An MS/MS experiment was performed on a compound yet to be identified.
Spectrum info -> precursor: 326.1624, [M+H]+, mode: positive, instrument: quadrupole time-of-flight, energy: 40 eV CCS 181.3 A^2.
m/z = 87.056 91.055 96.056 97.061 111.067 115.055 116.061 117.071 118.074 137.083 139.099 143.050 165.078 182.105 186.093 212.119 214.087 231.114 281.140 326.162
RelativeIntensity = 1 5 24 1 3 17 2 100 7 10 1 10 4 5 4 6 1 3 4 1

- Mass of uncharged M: 325.1539
- Precursor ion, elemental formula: C17H20N5O2+
- Key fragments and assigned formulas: 143.050 C10H7O+, 137.083 C6H9N4+, 117.071 C9H9+, 115.055 C9H7+, 96.056 C4H6N3+
- The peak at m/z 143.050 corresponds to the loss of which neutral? C7H13N5O
- What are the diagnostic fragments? 91.055 = benzyl/tropylium
- Molecular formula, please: C17H19N5O2
- Note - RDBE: 11
- Does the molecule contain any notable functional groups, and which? amide, benzene ring
- Report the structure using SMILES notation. Cc1nnc2n1CC(C(N)=O)N(C(=O)C1Cc3ccccc3C1)C2
